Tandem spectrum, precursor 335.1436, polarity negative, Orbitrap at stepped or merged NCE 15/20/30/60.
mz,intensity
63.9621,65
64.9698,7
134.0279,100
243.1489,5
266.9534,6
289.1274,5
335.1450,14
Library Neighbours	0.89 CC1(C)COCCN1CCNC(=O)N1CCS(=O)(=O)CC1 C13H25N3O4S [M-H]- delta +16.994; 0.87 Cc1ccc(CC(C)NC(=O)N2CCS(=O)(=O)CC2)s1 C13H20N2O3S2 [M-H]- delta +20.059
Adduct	[M-H]-
Neutral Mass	336.1508
Candidate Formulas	C17H24N2O3S (+0.3 ppm), C15H26F2N2S2 (+1.0 ppm), C20H20F4 (+2.3 ppm), C17H22ClFN4 (-2.5 ppm), C12H19F3N6O2 (-3.8 ppm); 24 CHNOPSFCl formulas within 5 ppm
Formula	C17H24N2O3S
Fragments	134.0279 C4H8NO2S-; 64.9698 HO2S-; 63.9621 O2S-
Smiles	O=C(NC(c1ccccc1)C1CCCC1)N1CCS(=O)(=O)CC1
